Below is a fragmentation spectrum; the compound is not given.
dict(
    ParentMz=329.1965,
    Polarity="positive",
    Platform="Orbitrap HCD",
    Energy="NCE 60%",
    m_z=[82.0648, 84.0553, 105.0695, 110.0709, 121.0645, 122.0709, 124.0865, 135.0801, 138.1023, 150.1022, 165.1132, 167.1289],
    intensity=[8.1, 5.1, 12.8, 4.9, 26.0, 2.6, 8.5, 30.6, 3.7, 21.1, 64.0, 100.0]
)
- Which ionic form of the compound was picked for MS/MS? [M+H]+
- Molecule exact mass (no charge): 328.1899
- Identify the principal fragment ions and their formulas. 167.1289 C8H15N4+, 165.1132 C8H13N4+, 150.1022 C8H12N3+, 135.0801 C9H11O+, 124.0865 C6H10N3+, 121.0645 C8H9O+, 105.0695 C8H9+, 82.0648 C5H8N+
- Neutral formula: C18H24N4O2
- Give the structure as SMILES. C(=O)(CCc1cccc(OC)c1)N1CCC(c2n[nH]c(C)n2)CC1
- Annotated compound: 3-(3-METHOXYPHENYL)-1-[4-(5-METHYL-4H-1,2,4-TRIAZOL-3-YL)PIPERIDIN-1-YL]PROPAN-1-ONE
